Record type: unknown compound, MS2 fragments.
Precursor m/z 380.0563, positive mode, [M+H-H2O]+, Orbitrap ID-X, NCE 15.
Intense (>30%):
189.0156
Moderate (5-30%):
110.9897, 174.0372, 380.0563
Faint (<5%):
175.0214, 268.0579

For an [M+H-H2O]+ ion, the uncharged species has mass 380.0563 + 17.0033 = 397.0596 Da.
Formula: C18H14F3NO4S, +0.1 ppm, RDBE 11 (one of 93 candidates at 5 ppm).
Subformula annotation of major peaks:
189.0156 C8H4F3O2+, loss of C10H9NOS
175.0214 C10H7OS+, loss of C8H6F3NO2
Result: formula C18H14F3NO4S, SMILES O=C(NCC(O)c1ccc(-c2cccs2)o1)c1ccc(OC(F)(F)F)cc1
WARNING: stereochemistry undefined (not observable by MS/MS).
